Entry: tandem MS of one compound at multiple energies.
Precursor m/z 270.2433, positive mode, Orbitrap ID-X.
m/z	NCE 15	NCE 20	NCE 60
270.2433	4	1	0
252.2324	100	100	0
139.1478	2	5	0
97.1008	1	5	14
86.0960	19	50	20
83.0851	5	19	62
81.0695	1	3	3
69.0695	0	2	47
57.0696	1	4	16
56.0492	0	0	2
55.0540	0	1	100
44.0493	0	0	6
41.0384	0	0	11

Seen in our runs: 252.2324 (C16H30NO+) tops the low-energy scan, 55.0540 (C4H7+) tops the high-energy scan.
adduct	[M+H]+
fragments	252.2324 C16H30NO+, 97.1008 C7H13+, 86.0960 C5H12N+, 83.0851 C6H11+, 69.0695 C5H9+, 57.0696 C4H9+, 55.0540 C4H7+, 41.0384 C3H5+
formula	C16H31NO2
smiles	CCCCC1CCC(C(=O)NCC(C)(O)CC)CC1
